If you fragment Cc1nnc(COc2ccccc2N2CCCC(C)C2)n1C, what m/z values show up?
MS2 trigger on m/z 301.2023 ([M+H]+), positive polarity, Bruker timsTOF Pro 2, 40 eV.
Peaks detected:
110.072	251
111.080	322
120.045	135
136.076	131
148.076	157
162.092	180
190.123	999
Ion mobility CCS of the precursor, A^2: 170.3
